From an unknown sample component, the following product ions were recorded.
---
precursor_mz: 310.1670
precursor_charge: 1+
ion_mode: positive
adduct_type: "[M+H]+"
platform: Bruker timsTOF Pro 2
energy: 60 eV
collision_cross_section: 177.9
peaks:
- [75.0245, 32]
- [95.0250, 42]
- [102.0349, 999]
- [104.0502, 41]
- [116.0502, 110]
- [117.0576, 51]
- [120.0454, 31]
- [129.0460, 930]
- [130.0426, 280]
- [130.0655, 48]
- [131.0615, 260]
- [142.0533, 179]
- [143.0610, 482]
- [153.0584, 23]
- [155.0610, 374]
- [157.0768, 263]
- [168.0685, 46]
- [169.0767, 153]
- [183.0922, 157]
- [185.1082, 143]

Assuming [M+H]+, subtracting the adduct gives 310.1670 - 1.0073 = 309.1597 Da for the neutral.
My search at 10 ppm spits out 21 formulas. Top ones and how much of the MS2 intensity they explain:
C14H20FN5O2 -1.2 ppm, 85%
C17H19N5O +2.5 ppm, 99%
C15H24N3O2P -2.9 ppm, 85%
Since C17H19N5O explains more fragment intensity than any rival, it was chosen (+2.5 ppm, RDBE 11).
Fragment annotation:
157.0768 C10H9N2+, loss of C7H11N3O
155.0610 C10H7N2+, loss of C7H13N3O
143.0610 C9H7N2+, loss of C8H13N3O
142.0533 C9H6N2+, loss of C8H14N3O
131.0615 C8H7N2+, loss of C9H13N3O
129.0460 C8H5N2+, loss of C9H15N3O
102.0349 C7H4N+, loss of C10H16N4O
Which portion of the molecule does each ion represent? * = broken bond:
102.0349 *c1ccc(C#N)cc1
The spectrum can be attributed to 1-[1-(4-cyanophenyl)piperidin-3-yl]-N-methyl-1H-pyrazole-3-carboxamide, C17H19N5O, n1c(C(=O)NC)ccn1C1CCCN(c2ccc(C#N)cc2)C1.
